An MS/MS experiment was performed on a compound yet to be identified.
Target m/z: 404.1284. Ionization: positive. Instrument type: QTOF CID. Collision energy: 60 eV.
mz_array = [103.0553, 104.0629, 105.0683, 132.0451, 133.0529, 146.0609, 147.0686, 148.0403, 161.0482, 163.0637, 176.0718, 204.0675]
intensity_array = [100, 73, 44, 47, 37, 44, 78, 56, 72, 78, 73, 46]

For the [M+H]+ case the neutral comes to 404.1284 - 1.0073 = 403.1211 Da.
Formula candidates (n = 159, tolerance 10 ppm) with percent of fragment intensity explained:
C12H21N9O3S2 +0.6 ppm, 100%
C27H17NO3 +0.7 ppm, 100%
C19H21N3O5S +2.3 ppm, 100%
Fragment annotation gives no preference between C19H21N3O5S and C27H17NO3; C19H21N3O5S is the formula (+2.3 ppm, RDBE 11).
Major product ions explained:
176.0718 C10H10NO2+, loss of C9H12N2O3S
163.0637 C9H9NO2+, loss of C10H13N2O3S
161.0482 C9H7NO2+, loss of C10H15N2O3S
147.0686 C9H9NO+, loss of C10H13N2O4S
132.0451 C8H6NO+, loss of C11H16N2O4S
104.0629 C8H8+, loss of C11H14N3O5S
103.0553 C8H7+, loss of C11H15N3O5S
Each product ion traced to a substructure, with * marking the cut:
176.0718 *c1cc2cc(OC)cc(OC)c2[nH]1
147.0686 *C(=O)NC(C)c1cccc(*)c1
104.0629 *c1cccc(C(*)C)c1
103.0553 *c1cccc(C(*)C)c1
The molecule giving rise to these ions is COc1cc(OC)c2[nH]c(C(=O)NC(C)c3cccc(S(N)(=O)=O)c3)cc2c1 (C19H21N3O5S).
